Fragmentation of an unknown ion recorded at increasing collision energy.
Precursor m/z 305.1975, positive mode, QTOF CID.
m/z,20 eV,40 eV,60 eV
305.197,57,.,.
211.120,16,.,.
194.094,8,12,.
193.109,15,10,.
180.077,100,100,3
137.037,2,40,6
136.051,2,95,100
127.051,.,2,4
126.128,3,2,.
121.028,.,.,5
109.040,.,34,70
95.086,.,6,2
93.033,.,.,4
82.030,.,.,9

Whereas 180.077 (C8H10N3O2+) is the most intense fragment under gentle conditions, 136.051 (C6H6N3O+) prevails under harsh ones.
ADDUCT: [M+H]+
FRAGMENTS: 211.120 C9H15N4O2+; 194.094 C9H12N3O2+; 193.109 C9H13N4O+; 180.077 C8H10N3O2+; 136.051 C6H6N3O+; 109.040 C5H5N2O+
FORMULA: C16H24N4O2
SMILES: CN1CCN(C(=O)c2ncc(OC)cn2)C2(CCCCC2)C1
